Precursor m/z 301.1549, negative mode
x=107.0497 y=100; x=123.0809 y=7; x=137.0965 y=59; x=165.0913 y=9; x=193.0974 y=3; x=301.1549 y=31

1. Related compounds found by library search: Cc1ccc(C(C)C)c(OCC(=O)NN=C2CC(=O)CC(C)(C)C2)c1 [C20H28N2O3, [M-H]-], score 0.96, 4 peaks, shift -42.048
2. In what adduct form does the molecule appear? [M-H]-
3. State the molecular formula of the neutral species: C17H22N2O3
4. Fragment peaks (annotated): 123.0809 C8H11O-, 107.0497 C7H7O-
5. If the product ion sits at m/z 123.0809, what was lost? C9H10N2O2
6. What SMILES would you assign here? Cc1ccccc1OCC(=O)NN=C1CC(=O)CC(C)(C)C1
7. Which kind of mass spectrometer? Orbitrap ID-X
8. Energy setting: NCE 20%
